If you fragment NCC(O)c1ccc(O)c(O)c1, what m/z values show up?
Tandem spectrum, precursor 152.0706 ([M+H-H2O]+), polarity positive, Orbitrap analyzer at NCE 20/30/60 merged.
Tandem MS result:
30-100%: 107.0490 / 152.0707 / 135.0440 / 95.0489 / 79.0540
5-30%: 134.0600 / 106.0650 / 81.0333 / 77.0384 / 80.0492 / 109.0283
